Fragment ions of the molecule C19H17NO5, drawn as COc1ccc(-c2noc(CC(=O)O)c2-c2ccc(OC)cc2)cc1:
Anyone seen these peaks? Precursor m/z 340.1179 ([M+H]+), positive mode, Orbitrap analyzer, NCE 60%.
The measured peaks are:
43.0177:12 194.0598:18 195.0675:14 208.0755:27 209.0832:88 210.0910:21 222.0548:17 223.0624:15 224.0703:25 234.0547:13 237.0781:21 238.0858:100
